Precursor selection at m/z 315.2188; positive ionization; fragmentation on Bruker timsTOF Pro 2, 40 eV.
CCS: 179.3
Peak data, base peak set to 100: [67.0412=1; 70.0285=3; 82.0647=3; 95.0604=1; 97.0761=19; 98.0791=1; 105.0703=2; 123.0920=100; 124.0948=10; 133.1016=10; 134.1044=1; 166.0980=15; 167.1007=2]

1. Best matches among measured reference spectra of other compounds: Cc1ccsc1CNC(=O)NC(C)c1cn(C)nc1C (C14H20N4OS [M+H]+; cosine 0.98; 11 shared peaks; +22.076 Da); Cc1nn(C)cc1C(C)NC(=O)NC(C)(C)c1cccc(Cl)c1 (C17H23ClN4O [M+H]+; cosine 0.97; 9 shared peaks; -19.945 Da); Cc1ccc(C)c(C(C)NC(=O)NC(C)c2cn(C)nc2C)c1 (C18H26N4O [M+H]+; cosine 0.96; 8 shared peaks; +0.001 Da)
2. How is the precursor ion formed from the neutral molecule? [M+H]+
3. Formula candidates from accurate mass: C18H26N4O (+2.7 ppm), C18H34S2 (+4.2 ppm), C13H26F4N4 (+6.9 ppm); 13 CHNOPSFCl formulas within 10 ppm
4. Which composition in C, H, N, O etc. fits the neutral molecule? C18H26N4O
5. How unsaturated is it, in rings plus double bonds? 8
6. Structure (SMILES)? Cc1cc(C)cc(C(C)NC(=O)NC(C)c2cn(C)nc2C)c1
